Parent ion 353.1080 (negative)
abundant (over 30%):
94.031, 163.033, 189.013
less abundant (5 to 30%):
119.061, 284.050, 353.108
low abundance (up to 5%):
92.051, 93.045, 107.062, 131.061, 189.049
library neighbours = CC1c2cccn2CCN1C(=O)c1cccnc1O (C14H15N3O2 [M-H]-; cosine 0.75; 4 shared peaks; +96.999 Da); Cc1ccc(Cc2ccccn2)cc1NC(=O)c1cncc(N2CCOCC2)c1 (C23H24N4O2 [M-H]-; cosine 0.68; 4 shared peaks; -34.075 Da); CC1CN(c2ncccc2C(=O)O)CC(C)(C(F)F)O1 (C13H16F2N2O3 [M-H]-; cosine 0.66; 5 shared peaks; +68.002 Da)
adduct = [M-H]-
candidate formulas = C18H18N4O2S (+0.6 ppm), C14H20F2O8 (+7.5 ppm), C11H19FN4O8 (-9.6 ppm); 95 CHNOPSFCl formulas within 10 ppm
formula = C18H18N4O2S
fragments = 189.013 C9H5N2OS-; 163.033 C8H7N2S-; 119.061 C7H7N2-; 107.062 C6H7N2-
groups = amide, benzene ring, pyridine, morpholine, thiazole
name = N-(2-methyl-1,3-benzothiazol-6-yl)-2-(morpholin-4-yl)pyridine-3-carboxamide
smiles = Cc1nc2ccc(NC(=O)c3cccnc3N3CCOCC3)cc2s1
instrument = Bruker timsTOF Pro 2
collision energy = 40 eV
ccs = 189.1
